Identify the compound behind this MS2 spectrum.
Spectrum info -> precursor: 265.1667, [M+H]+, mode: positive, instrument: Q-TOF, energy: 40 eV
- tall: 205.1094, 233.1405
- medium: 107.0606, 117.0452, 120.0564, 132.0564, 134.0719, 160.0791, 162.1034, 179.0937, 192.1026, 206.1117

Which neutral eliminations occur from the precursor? CH4O (methanol) to 233.1405. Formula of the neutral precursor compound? C13H20N4O2. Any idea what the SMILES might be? CCNC(=O)c1ccc(N2CCCC(OC)C2)nn1.
